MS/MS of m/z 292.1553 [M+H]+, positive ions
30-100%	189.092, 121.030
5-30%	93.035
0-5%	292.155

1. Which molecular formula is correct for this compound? C16H21NO4
2. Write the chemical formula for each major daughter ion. 189.092 C12H13O2+, 121.030 C7H5O2+, 93.035 C6H5O+
3. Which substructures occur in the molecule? carboxylic acid; amide; benzene ring
4. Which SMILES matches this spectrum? CCC(NC(=O)c1cccc(OC2CCCC2)c1)C(=O)O
5. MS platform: Bruker timsTOF Pro 2
6. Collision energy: 20/40/60 eV combined
7. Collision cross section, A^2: 175.9
